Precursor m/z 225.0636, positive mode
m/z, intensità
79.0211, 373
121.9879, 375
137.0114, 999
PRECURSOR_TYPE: [M+Na]+. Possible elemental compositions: C11H10N2O2 (+0.8 ppm), C6H13F3N2S (-3.8 ppm), C8H11FN2O3 (-4.9 ppm); 5 CHNOPSFCl formulas within 5 ppm. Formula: C11H10N2O2. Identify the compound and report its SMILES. C(=O)(O)c1nn(-c2ccccc2)cc1C. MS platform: Orbitrap ID-X. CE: 60% (normalized).
